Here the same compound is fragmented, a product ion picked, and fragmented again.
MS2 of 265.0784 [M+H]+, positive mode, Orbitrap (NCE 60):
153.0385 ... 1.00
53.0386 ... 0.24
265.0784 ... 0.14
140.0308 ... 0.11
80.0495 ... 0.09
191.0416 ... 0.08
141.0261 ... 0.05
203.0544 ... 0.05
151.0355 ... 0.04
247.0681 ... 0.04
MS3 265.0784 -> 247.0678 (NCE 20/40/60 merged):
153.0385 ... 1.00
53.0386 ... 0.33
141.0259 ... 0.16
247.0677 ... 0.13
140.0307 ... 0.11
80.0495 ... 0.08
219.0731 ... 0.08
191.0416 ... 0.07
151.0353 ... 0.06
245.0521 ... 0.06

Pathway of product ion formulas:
C13H11F2N2O2+ -(H2O)-> C13H9F2N2O+
Question: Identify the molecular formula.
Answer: C13H10F2N2O2
Question: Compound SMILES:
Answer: O=C(O)c1nn(-c2cccc(F)c2F)c2c1CCC2
